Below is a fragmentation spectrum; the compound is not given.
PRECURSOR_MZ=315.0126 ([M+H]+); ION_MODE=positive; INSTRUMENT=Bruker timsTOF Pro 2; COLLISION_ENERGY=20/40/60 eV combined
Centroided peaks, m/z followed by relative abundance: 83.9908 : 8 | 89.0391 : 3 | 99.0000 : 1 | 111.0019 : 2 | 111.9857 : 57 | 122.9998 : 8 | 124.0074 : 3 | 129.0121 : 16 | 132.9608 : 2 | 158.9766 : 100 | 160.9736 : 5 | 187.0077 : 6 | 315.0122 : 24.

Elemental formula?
C13H12Cl2N2OS
Annotated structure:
CC(CNC(=O)c1cscn1)c1c(Cl)cccc1Cl
